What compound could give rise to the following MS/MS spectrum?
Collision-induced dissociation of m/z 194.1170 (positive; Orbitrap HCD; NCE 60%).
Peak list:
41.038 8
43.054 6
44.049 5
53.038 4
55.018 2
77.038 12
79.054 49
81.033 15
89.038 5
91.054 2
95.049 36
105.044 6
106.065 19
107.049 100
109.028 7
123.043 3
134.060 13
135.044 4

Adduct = [M+H-H2O]+
Neutral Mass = 211.1208
Precursor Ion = C11H16NO2+
Fragments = 107.049 C7H7O+, 95.049 C6H7O+, 79.054 C6H7+
Diagnostic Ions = 77.038 = phenyl
Formula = C11H17NO3
Rdbe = 4
Class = Benzenediols
Groups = phenol; alcohol; secondary amine; benzene ring
Name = Isoproterenol
Smiles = CC(C)NCC(O)c1ccc(O)c(O)c1
